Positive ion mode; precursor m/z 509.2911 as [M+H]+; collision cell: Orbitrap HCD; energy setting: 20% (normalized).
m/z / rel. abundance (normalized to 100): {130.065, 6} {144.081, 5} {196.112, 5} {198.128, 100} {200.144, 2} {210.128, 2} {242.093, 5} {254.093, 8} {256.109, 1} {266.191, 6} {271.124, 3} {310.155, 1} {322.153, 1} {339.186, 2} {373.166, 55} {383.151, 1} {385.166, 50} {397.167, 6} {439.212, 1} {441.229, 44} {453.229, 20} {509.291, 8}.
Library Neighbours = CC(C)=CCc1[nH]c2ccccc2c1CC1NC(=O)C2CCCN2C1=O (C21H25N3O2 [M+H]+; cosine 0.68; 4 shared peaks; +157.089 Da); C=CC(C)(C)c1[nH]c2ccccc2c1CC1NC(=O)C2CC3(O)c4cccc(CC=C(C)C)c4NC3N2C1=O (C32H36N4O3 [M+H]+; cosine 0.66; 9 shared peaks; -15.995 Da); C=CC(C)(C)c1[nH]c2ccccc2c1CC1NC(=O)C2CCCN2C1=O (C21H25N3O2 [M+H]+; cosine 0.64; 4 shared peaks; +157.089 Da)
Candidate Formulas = C32H36N4O2 (0.0 ppm), C24H37F5N4O2 (+0.3 ppm), C24H40F4N4OS (-4.1 ppm), C26H41ClN4O4 (+4.3 ppm), C25H46Cl2F4O (-4.6 ppm); 86 CHNOPSFCl formulas within 5 ppm
Formula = C32H36N4O2
Fragments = 441.229 C27H29N4O2+, 373.166 C22H21N4O2+, 198.128 C14H16N+
Rdbe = 17
Class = Pyrroloindoles
Groups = lactam, aniline nitrogen, benzene ring, piperazine, pyrrolidine
Smiles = C=CC(C)(C)C12CC3C(=O)N4C(CC5(C(C)(C)C=C)c6ccccc6NC45)C(=O)N3C1Nc1ccccc12
Name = Amauromine
